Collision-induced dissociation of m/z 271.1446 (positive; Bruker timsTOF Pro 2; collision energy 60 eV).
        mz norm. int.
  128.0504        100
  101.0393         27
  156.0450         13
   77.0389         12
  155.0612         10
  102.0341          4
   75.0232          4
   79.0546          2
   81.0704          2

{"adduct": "[M+H]+", "precursor_ion": "C16H19N2O2+", "formula": "C16H18N2O2", "rdbe": "9", "smiles": "O=C(NC1CCC(O)CC1)c1cccc2cccnc12"}
